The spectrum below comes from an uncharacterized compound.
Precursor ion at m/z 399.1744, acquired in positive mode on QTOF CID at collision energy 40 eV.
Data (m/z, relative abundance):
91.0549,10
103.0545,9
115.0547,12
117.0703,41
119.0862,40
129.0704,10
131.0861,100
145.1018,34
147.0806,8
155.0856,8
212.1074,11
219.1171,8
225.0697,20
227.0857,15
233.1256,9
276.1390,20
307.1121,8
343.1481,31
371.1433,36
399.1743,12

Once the [M+H]+ adduct is accounted for, M = 399.1744 - 1.0073 = 398.1671 Da.
Mass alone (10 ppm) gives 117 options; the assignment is C22H26N2O3S, error +1.8 ppm, RDBE 11.
Product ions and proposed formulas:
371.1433 C20H23N2O3S+, loss of ethylene (C2H4)
145.1018 C11H13+, loss of C11H14N2O3S
131.0861 C10H11+, loss of C12H16N2O3S
119.0862 C9H11+, loss of C13H16N2O3S
117.0703 C9H9+, loss of C13H18N2O3S
Proposed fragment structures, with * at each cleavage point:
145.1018 *C1(c2ccccc2C)CCC1
131.0861 *c1ccccc1C1(*)CCC1
Compound: N(C)S(=O)(=O)c1cccc2c1CCN(C(=O)C1(c3ccccc3C)CCC1)C2; Formula: C22H26N2O3S
